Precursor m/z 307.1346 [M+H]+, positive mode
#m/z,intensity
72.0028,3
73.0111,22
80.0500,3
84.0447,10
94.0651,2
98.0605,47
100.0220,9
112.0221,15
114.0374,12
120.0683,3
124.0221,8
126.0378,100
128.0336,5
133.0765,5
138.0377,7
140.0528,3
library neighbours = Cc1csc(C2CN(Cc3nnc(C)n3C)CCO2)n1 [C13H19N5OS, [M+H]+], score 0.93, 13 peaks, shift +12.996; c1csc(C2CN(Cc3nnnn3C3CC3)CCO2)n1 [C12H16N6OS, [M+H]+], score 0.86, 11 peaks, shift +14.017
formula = C13H18N6OS
fragments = 138.0377 C7H8NS+, 126.0378 C6H8NS+, 124.0221 C6H6NS+, 114.0374 C5H8NS+, 112.0221 C5H6NS+, 100.0220 C4H6NS+, 98.0605 C5H8NO+, 84.0447 C4H6NO+
smiles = Cc1csc(C2CN(Cc3nnnn3C3CC3)CCO2)n1
instrument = Bruker timsTOF Pro 2
collision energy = 60 eV
ccs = 165.3
